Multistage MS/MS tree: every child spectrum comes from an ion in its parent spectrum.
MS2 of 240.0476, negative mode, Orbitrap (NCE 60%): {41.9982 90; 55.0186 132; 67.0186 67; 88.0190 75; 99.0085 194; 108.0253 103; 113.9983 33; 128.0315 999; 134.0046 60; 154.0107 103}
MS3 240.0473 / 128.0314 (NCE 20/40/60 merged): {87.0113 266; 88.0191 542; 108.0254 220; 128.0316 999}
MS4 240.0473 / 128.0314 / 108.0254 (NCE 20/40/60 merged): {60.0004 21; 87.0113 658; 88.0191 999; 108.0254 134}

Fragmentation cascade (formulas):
C11H8F2NO3-, minus C5H4O3 gives C6H4F2N-, minus FH gives C6H3FN-
1. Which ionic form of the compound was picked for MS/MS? [M-H]-
2. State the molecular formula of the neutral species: C11H9F2NO3
3. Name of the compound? 1-(3,5-difluorophenyl)-5-oxopyrrolidine-3-carboxylic acid
4. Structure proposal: O=C(O)C1CC(=O)N(c2cc(F)cc(F)c2)C1
